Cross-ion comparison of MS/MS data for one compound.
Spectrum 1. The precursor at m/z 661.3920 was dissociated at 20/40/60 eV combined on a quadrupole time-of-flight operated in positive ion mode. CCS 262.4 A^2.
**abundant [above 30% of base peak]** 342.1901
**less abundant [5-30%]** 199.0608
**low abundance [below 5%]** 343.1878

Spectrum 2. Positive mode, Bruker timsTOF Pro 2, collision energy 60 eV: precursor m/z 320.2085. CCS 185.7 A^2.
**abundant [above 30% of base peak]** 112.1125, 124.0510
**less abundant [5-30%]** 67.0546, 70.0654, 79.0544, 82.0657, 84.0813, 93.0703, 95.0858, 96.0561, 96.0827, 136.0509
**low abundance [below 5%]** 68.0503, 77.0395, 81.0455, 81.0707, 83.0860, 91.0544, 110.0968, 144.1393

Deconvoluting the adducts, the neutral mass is 319.2014 from 661.3920 as [2M+Na]+, 319.2012 from 320.2085 as [M+H]+.
Formula	C16H25N5O2
Fragments	from the [M+H]+ precursor, 136.0509 C6H6N3O+; 124.0510 C5H6N3O+; 112.1125 C7H14N+; 96.0561 C4H6N3+; 84.0813 C5H10N+
Smiles	COCCC1CCN(C(=O)Nc2cc(C)n(CCC#N)n2)CC1
